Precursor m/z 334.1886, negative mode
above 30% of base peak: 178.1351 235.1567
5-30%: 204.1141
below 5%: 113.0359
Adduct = [M-H]-
Candidate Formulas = C16H25N5O3 (+0.4 ppm), C14H27F2N5S (+1.1 ppm), C14H30N3O4P (-4.5 ppm), C14H22FN9 (-7.0 ppm); 17 CHNOPSFCl formulas within 10 ppm
Formula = C16H25N5O3
Precursor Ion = C16H24N5O3-
Fragments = 235.1567 C12H19N4O-; 204.1141 C11H14N3O-; 178.1351 C10H16N3-; 113.0359 C4H5N2O2-
Smiles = C(=O)(CNC(C)=O)NCC(=O)Nc1cc(CC2CCCCC2)n[nH]1
Instrument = Bruker timsTOF Pro 2
Collision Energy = 40 eV
Ccs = 194.8
